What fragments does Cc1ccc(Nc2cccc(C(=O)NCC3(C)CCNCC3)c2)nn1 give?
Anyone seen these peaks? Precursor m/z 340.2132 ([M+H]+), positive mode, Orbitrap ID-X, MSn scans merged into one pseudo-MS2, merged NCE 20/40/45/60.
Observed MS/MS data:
M/Z,Int.,assignment
89.038,8,C7H5+
112.112,18,C7H14N+
143.060,9,
156.068,9,C10H8N2+
184.087,100,C11H10N3+
212.082,51,C12H10N3O+
340.213,26,C19H26N5O+
